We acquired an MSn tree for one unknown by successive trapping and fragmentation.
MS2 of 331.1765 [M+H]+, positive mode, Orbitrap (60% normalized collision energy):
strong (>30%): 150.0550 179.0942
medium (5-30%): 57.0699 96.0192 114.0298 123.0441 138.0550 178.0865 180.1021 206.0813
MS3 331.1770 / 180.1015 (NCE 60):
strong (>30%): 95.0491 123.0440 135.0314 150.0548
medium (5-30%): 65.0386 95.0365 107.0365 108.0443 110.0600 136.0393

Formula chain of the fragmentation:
C17H23N4O3+, minus C7H9N3O gives C10H14NO2+
Formula: C17H22N4O3
Name: 4-(1-tert-butyl-1H-1,2,4-triazole-3-carbonyl)-6-methoxy-2-methyl-3,4-dihydro-2H-1,4-benzoxazine
Smiles: O=C(c1ncn(C(C)(C)C)n1)N1CC(C)Oc2ccc(OC)cc21
